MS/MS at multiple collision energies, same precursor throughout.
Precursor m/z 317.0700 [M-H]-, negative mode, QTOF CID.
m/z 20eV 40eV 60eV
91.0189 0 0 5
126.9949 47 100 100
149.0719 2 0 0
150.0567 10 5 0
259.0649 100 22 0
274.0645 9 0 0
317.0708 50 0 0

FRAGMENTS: 150.0567 C8H8NO2-, 126.9949 C6H4ClO-
FORMULA: C16H15ClN2O3
SMILES: NC(=O)Cc1ccc(NC(=O)COc2ccc(Cl)cc2)cc1
